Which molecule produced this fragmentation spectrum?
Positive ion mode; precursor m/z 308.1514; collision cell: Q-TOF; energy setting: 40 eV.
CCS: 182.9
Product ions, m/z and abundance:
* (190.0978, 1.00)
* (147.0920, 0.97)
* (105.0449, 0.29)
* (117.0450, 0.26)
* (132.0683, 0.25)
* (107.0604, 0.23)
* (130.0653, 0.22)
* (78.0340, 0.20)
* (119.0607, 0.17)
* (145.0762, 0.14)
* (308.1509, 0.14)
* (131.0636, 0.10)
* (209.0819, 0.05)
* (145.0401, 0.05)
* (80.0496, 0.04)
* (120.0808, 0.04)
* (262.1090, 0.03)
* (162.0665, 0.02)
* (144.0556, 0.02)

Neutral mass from [M+H]+: 308.1514 - 1.0073 = 307.1441 Da.
Formula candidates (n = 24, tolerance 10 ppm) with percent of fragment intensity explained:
C14H18FN5O2 -1.1 ppm, 96%
C17H17N5O +2.6 ppm, 96%
C15H22N3O2P -2.7 ppm, 96%
C14H21N5OS -8.3 ppm, 98%
Candidate C17H17N5O preferred (+2.6 ppm, RDBE 12); candidates such as C14H21N5OS achieve the same coverage only with more heteroatom kinds.
Observed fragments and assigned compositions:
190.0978 C10H12N3O+, loss of C7H6N2
147.0920 C9H11N2+, loss of C8H7N3O
132.0683 C8H8N2+, loss of C9H10N3O
130.0653 C9H8N+, loss of C8H10N4O
119.0607 C7H7N2+, loss of C10H11N3O
117.0450 C7H5N2+, loss of C10H13N3O
107.0604 C6H7N2+, loss of C11H11N3O
105.0449 C6H5N2+, loss of C11H13N3O
78.0340 C5H4N+, loss of C12H14N4O
Substructure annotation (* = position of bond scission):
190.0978 *C(=O)NC1CCN(c2cccnc2)C1
147.0920 *C1CCN(c2cccnc2)C1
132.0683 *CCN(C*)c1cccnc1
119.0607 *c1ccc(C#N)c(C)n1
Verdict: Cc1nc(C(=O)NC2CCN(c3cccnc3)C2)ccc1C#N (formula C17H17N5O).
No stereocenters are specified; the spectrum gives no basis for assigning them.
